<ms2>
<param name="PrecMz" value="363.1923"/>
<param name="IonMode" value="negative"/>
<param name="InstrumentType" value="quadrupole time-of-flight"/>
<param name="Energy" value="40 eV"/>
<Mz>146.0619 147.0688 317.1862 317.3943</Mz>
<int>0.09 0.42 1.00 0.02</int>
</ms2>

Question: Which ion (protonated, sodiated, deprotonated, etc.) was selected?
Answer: [M+HCOO]-
Question: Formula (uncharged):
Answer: C18H26N2O3
Question: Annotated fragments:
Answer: 317.1862 C18H25N2O3-; 147.0688 C9H9NO-; 146.0619 C9H8NO-
Question: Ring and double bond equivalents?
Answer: 7
Question: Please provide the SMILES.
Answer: CCC1CN(Cc2ccc(NC(C)=O)cc2)CC2(CCOC2)O1
